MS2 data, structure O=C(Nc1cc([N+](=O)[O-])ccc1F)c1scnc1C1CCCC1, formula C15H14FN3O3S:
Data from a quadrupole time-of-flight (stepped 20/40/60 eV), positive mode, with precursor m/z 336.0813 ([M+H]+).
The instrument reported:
below 5%: 91.0551 97.0116 98.0085 119.0515 124.0232 125.0427 138.0016 152.0171 152.0539 162.0379
5-30%: 112.0223 154.0693 180.0492 249.0499 [C12H10FN2OS+]
above 30% of base peak: 336.0829 [C15H15FN3O3S+]
CCS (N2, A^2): 180.6
